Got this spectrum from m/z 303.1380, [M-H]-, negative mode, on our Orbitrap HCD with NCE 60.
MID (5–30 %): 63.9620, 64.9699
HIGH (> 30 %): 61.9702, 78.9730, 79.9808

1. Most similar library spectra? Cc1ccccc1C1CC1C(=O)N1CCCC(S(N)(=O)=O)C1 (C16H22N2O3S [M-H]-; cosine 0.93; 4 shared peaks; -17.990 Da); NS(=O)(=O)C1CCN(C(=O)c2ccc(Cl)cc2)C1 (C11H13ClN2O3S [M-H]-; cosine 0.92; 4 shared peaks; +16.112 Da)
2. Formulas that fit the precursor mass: C13H24N2O4S (-1.3 ppm), C13H21F5O2 (-2.9 ppm), C14H25FN2S2 (+3.1 ppm); 14 CHNOPSFCl formulas within 5 ppm
3. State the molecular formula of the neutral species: C13H24N2O4S
4. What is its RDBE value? 3
5. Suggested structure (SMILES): C1C(CS(N)(=O)=O)C(C)CN1C(=O)C1(COC)CCC1
